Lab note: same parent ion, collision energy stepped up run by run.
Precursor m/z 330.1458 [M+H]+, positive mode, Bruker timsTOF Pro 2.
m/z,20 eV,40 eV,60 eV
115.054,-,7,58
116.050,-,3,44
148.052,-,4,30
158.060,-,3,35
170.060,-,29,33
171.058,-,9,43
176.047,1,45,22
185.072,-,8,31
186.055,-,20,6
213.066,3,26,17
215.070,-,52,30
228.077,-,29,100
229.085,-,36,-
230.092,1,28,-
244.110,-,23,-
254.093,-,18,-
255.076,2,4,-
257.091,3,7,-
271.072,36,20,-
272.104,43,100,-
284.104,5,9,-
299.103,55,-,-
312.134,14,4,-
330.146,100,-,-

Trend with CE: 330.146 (C17H20N3O4+) dominant early, 228.077 (C12H10N3O2+) dominant late.
FORMULA	C17H19N3O4
SMILES	N(CCCO)C(=O)c1cc(-c2cc(C)oc2C)nc2onc(C)c12
